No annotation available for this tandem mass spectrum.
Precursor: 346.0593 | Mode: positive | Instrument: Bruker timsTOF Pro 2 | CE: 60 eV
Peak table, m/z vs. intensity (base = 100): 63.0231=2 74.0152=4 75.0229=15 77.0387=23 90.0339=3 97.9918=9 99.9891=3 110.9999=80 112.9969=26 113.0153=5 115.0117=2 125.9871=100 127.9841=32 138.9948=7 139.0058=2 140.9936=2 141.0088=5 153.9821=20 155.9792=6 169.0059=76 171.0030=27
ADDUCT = [M+H]+
FORMULA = C16H12ClN3O4
GROUPS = amide; methoxy; benzene ring; aryl chloride
SMILES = COc1cc(Cl)ccc1C(=O)Nc1cccc(-c2noc(=O)[nH]2)c1
